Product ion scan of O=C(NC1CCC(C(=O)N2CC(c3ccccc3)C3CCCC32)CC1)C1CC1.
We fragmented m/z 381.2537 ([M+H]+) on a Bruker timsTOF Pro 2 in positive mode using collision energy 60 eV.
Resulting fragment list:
│ m/z (Th) │ Intensity % │
│ 188.1440 │ 27 │
│ 171.1177 │ 18 │
│ 157.1017 │ 25 │
│ 146.0607 │ 17 │
│ 143.0859 │ 21 │
│ 129.0703 │ 100 │
│ 128.0500 │ 37 │
│ 126.0919 │ 96 │
│ 117.0702 │ 20 │
│ 95.0497 │ 21 │
│ 91.0546 │ 96 │
│ 81.0702 │ 38 │
CCS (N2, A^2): 199.1
